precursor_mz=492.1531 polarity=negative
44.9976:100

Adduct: [M+HCOO]-
Candidate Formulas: C18H24F3N5O3S (-0.7 ppm), C15H25F4N5O4S (-3.2 ppm), C18H22ClN9O3 (+3.3 ppm); 106 CHNOPSFCl formulas within 5 ppm
Formula: C18H24F3N5O3S
Smiles: CS(=O)(=O)N1CCC(C(=O)N2CC3CN(c4nccc(C(F)(F)F)n4)CC3C2)CC1
Instrument: Orbitrap ID-X
Collision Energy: NCE 60%
